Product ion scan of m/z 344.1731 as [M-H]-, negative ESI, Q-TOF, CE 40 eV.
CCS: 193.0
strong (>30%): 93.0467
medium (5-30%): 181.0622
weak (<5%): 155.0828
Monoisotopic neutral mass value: 345.1801
Elemental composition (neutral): C17H23N5O3
Give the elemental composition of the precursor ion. C17H22N5O3-
Annotation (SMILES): CC(C)c1noc(C(NC(=O)Nc2cccnc2)C2CCOCC2)n1
